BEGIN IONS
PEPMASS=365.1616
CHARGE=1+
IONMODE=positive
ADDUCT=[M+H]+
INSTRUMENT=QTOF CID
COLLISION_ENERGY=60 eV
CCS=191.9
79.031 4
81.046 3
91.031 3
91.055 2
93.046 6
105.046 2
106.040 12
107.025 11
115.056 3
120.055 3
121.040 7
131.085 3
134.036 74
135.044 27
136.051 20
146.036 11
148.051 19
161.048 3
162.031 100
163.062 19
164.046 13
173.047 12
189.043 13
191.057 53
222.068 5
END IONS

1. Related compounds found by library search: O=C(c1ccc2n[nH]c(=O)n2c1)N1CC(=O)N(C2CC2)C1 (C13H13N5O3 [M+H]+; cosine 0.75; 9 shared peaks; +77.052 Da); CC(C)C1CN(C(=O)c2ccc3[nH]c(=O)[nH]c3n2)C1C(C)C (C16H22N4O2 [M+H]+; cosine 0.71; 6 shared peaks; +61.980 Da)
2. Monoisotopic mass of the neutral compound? 364.1535
3. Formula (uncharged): C20H20N4O3
4. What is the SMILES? O=C(c1cnc2[nH]c(=O)[nH]c2c1)N1CC2(CCOCC2)C1c1ccccc1
5. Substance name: 6-{1-phenyl-7-oxa-2-azaspiro[3.5]nonane-2-carbonyl}-1H,2H,3H-imidazo[4,5-b]pyridin-2-one
